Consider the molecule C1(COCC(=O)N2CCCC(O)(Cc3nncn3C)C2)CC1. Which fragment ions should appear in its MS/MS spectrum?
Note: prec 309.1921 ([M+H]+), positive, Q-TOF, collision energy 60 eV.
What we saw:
abundant: 96.081 98.072. less abundant: 80.049 81.057 82.066 84.055 97.064 100.076 148.087 150.103 162.103 179.129.
CCS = 171.1
